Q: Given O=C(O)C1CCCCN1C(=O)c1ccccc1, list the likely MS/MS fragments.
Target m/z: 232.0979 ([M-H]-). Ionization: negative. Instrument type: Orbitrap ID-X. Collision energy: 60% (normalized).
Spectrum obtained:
44.9977 704
108.0453 231
110.0605 999
111.0245 299
184.0759 374
